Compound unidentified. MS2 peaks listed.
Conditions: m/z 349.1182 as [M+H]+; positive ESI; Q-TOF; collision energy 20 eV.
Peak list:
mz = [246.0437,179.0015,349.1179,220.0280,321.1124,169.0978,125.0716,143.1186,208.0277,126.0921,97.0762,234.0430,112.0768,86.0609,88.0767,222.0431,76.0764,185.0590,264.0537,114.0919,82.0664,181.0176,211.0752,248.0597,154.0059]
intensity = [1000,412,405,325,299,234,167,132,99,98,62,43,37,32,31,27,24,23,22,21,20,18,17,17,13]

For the [M+H]+ case the neutral comes to 349.1182 - 1.0073 = 348.1109 Da.
Of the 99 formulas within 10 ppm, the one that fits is C15H17ClN6O2 (+2.2 ppm, RDBE 10).
My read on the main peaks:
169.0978 C8H13N2O2+, loss of C7H5ClN4
143.1186 C7H15N2O+, loss of C8H3ClN4O
126.0921 C7H12NO+, loss of C8H6ClN5O
125.0716 C6H9N2O+, loss of C9H9ClN4O
112.0768 C6H10NO+, loss of C9H8ClN5O
97.0762 C5H9N2+, loss of C10H9ClN4O2
86.0609 C4H8NO+, loss of C11H10ClN5O
For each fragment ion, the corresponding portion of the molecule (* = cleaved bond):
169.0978 *C(=O)N1CC2OCCN(C)C2C1
143.1186 *N1CC2OCCN(C)C2C1
126.0921 *CC1OCCN(C)C1C*
125.0716 *N1CC2OCCN(*)C2C1
Confirmed: CN1CCOC2CN(C(=O)c3cc(Cl)ccc3-n3cnnn3)CC21 (C15H17ClN6O2).
